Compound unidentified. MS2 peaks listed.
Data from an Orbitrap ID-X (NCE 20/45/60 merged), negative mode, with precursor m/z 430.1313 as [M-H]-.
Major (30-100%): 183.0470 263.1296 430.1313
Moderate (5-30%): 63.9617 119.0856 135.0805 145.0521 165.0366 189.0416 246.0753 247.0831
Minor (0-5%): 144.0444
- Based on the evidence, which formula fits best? C22H25NO6S
- Structure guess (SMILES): COCCOC(=O)c1c(C)oc2ccc(NS(=O)(=O)c3c(C)cc(C)cc3C)cc12
